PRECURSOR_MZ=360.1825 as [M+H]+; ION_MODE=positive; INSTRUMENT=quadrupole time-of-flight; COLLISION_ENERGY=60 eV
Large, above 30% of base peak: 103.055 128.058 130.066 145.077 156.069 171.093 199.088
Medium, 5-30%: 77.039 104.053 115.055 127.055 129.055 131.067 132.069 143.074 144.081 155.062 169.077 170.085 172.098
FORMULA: C21H21N5O
GROUPS: amide, benzene ring, imidazole, pyrazole
SMILES: Cc1cc(C)n(-c2ccc(C(=O)NCc3nc4ccccc4n3C)cc2)n1
